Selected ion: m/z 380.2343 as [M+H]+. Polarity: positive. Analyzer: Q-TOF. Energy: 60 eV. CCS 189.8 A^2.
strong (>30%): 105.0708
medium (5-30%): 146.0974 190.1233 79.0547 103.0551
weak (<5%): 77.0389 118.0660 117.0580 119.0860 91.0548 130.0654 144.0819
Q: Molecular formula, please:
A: C23H29N3O2
Q: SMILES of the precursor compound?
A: CC(NCc1ccccc1CN1CCOCC1)C(=O)N1CCc2ccccc21
